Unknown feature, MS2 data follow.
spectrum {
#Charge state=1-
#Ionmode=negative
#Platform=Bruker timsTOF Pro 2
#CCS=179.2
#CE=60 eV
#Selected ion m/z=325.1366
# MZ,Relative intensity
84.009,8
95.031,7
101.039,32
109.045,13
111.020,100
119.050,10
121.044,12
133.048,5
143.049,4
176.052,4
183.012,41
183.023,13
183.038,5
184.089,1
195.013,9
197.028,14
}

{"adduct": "[M-H]-", "formula": "C19H19FN2O2", "smiles": "O=C1NC(Cc2cccc(F)c2)C(=O)NC1CCc1ccccc1", "name": "(6R)-3-[(3-fluorophenyl)methyl]-6-(2-phenylethyl)piperazine-2,5-dione"}
